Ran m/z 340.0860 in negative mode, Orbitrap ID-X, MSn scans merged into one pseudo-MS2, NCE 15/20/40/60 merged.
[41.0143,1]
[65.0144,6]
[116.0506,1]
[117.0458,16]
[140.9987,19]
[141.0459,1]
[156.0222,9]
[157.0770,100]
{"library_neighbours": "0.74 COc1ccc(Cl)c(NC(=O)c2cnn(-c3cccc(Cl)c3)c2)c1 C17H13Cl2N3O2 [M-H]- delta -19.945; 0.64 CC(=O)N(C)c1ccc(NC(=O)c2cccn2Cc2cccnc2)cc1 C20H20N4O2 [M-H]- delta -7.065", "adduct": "[M-H]-", "formula": "C18H16ClN3O2", "fragments": "157.0770 C10H9N2-; 156.0222 C7H7ClNO-; 117.0458 C7H5N2-", "rdbe": "12", "class": "Quinolines and derivatives", "smiles": "c1(NC(=O)Nc2cc(C)nc3ccccc23)cc(Cl)ccc1OC"}
